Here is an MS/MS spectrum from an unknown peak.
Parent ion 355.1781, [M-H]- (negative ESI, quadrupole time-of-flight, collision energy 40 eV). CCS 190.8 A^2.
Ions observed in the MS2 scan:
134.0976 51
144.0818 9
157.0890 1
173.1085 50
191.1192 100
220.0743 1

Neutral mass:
356.1848
Parent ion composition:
C19H23N4O3-
What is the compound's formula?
C19H24N4O3
Sum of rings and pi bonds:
10
What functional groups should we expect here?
amide; methoxy; urea; benzene ring; pyridine
Structure, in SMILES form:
COc1ncccc1CNC(=O)NCC(=O)Nc1c(C)cc(C)cc1C
